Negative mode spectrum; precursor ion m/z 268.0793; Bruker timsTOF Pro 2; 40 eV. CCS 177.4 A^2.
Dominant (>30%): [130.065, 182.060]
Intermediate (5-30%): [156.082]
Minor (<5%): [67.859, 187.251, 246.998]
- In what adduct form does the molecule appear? [M-H]-
- Which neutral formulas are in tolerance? C13H13F2NO3 (+0.8 ppm), C11H15F4NS (+1.6 ppm), C8H14ClF2N5O (+4.0 ppm), C9H20NO4PS (+5.6 ppm), C7H16ClN5O4 (-9.3 ppm); 24 CHNOPSFCl formulas within 10 ppm
- Which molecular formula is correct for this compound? C13H13F2NO3
- Annotate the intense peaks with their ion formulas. 182.060 C12H8NO-; 156.082 C11H10N-; 130.065 C9H8N-
- Substructures: carboxylic acid; amide; benzene ring
- Compound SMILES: CC1(C(=O)Nc2cccc(CC(=O)O)c2)CC1(F)F
- Compound: 2-[3-(2,2-difluoro-1-methylcyclopropaneamido)phenyl]acetic acid
